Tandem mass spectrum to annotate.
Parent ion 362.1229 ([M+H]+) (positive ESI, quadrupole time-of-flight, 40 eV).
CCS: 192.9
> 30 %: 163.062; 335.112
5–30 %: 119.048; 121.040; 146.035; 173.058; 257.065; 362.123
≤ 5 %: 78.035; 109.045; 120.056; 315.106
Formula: C17H14F3N5O
Smiles: CC(NC(=O)c1ccc(-n2cncn2)nc1)(c1ccccc1)C(F)(F)F
